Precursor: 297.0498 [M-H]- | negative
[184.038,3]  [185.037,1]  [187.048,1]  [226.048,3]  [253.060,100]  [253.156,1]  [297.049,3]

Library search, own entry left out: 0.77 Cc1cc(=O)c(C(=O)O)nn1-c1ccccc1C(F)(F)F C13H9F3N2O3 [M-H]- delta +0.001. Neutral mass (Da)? 298.0565. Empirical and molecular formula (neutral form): C13H9F3N2O3. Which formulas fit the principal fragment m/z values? 253.060 C12H8F3N2O-. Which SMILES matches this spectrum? Cc1cc(=O)c(C(=O)O)nn1-c1cccc(C(F)(F)F)c1. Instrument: Bruker timsTOF Pro 2. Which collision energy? 20 eV. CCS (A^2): 161.1.
